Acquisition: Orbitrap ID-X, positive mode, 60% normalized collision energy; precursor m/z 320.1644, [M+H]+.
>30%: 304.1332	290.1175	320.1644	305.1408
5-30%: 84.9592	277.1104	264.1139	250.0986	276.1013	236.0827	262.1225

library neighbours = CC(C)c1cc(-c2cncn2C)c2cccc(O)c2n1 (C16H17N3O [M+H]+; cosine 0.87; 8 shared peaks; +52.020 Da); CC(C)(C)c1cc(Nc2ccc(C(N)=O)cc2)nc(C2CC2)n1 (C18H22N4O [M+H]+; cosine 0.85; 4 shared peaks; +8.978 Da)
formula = C21H21NO2
fragments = 305.1408 C20H19NO2+, 304.1332 C20H18NO2+, 290.1175 C19H16NO2+
rdbe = 12
name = Neosalvianen
smiles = c12occ(C)c1c1nc(C)oc1c1c3c(ccc21)C(C)(C)CCC3
main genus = Salvia
